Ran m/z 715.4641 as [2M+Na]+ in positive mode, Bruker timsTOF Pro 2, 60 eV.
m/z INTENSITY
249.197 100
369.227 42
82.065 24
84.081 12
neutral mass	346.2369
formula	C19H30N4O2
fragments	369.227 C19H30N4NaO2+; 249.197 C15H25N2O+; 84.081 C5H10N+; 82.065 C5H8N+
rdbe	7
smiles	CCc1nc(C2CCCN2CC(=O)N2CCCC3CCCCC32)no1
